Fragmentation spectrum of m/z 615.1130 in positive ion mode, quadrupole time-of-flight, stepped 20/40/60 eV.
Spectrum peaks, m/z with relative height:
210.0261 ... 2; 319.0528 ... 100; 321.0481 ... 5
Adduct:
[2M+Na]+
Give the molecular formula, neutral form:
C13H13FN2O3S
